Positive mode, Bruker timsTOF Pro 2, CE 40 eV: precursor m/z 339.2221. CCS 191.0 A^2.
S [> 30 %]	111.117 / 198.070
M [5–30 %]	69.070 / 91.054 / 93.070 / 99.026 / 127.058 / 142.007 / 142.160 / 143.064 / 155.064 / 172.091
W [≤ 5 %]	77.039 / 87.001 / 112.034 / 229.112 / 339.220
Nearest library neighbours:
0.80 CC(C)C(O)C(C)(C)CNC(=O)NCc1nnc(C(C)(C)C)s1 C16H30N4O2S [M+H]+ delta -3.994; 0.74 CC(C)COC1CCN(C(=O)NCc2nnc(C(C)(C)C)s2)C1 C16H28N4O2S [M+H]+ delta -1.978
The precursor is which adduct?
[M+H]+
Possible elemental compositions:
C14H31FN4O2S (-1.0 ppm), C17H30N4OS (+2.3 ppm), C16H34O5S (+6.3 ppm), C19H28F2N2O (-6.3 ppm), C10H27FN10S (+6.9 ppm); 22 CHNOPSFCl formulas within 10 ppm
Q: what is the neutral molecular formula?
C17H30N4OS
Structure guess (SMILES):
CC(C1CCCCC1)N(C)C(=O)NCc1nnc(C(C)(C)C)s1
